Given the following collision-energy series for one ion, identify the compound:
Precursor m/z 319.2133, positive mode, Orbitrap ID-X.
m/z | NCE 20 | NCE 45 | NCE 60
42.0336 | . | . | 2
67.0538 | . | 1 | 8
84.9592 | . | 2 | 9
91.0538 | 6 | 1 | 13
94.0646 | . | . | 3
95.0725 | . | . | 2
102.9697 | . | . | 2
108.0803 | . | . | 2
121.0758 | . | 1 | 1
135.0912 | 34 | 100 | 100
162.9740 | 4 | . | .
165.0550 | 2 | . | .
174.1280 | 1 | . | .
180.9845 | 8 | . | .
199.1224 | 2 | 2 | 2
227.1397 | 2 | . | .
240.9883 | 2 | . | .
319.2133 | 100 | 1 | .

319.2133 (C17H27N4O2+) is most intense at low collision energy but is overtaken by 135.0912 (C8H11N2+) at high collision energy.
ADDUCT: [M+H]+
FRAGMENTS: 135.0912 C8H11N2+
FORMULA: C17H26N4O2
SMILES: Cn1nc2c(c1CN1CCOC(C(=O)N3CCCC3)C1)CCC2
